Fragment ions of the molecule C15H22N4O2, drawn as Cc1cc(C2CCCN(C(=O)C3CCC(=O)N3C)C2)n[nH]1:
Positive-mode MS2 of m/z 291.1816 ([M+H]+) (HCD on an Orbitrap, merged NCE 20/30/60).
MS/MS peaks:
strong (>30%): 98.060 166.134 291.182
medium (5-30%): 70.065 97.076
weak (<5%): 42.034 137.107 149.107 41.038
